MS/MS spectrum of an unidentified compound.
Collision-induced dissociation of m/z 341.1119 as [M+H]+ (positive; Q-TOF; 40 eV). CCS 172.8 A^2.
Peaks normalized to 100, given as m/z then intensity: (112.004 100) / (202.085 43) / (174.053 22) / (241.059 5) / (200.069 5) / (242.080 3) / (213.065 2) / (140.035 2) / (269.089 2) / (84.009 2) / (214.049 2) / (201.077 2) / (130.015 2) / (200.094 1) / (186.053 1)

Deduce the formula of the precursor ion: C16H16F3N2O3+
Which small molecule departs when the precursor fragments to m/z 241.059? C5H8O2
Deduce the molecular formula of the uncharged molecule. C16H15F3N2O3
Rings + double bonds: 9
Structure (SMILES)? CCOc1nc(C(=O)N2CCCc3c2cccc3C(F)(F)F)co1
